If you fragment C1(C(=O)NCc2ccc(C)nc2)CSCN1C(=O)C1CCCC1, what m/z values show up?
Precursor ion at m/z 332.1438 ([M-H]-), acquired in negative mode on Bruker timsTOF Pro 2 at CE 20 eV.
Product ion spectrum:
**INTENSE (30-100%)** 207.060 [C10H11N2OS-]; 332.144 [C17H22N3O2S-]; 217.134; 236.086 [C11H14N3OS-]
**MODERATE (5-30%)** 286.156 [C16H20N3O2-]; 190.099 [C10H12N3O-]; 138.093 [C8H12NO-]; 156.048 [C7H10NOS-]
